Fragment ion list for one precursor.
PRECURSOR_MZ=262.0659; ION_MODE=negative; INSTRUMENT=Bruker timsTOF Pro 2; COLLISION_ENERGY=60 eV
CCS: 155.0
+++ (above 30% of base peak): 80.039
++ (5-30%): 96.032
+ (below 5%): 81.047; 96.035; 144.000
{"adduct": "[M-H]-", "neutral_mass": "263.0728", "precursor_ion": "C12H12N3O2S-", "fragments": "144.000 C4H4N2O2S-; 80.039 C4H4N2-", "formula": "C12H13N3O2S", "rdbe": "8", "groups": "aniline nitrogen; sulfonamide; benzene ring; pyrazole", "smiles": "n1cc(S(=O)(=O)N2CCc3ccccc32)c(C)[nH]1"}
